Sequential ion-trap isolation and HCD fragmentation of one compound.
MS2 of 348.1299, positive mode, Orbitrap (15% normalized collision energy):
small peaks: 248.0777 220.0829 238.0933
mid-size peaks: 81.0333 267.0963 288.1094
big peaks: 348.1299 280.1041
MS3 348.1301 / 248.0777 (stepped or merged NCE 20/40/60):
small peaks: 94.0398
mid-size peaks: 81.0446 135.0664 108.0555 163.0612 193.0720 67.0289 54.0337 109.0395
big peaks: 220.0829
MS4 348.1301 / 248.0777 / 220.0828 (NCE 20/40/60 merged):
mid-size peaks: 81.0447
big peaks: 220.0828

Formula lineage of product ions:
C15H18N5O5+, minus C5H8O2 gives C10H10N5O3+, minus CO gives C9H10N5O2+
Question: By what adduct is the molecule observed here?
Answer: [M+H]+
Question: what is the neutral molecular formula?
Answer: C15H17N5O5
Question: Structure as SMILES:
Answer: c12c(=O)n(C)c(=O)n(C)c1nc(NCc1ccco1)n2CC(=O)OC
